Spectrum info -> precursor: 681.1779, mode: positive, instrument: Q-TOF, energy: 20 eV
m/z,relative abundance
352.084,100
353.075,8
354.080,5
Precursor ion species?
[2M+Na]+
Molecule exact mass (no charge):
329.0946
Molecular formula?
C15H15N5O2S
